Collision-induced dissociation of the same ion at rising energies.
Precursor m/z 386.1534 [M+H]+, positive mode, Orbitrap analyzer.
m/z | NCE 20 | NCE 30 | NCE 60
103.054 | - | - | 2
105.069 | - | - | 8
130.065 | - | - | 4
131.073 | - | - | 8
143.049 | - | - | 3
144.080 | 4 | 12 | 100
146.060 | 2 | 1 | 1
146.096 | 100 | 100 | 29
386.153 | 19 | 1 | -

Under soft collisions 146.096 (C10H12N+) leads; under hard collisions 144.080 (C10H10N+) leads.
{"fragments": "146.096 C10H12N+, 144.080 C10H10N+", "formula": "C20H23N3O3S", "smiles": "CN1Cc2ccccc2C(NC(=O)c2cc3c(c(S(N)(=O)=O)c2)CCC3)C1"}
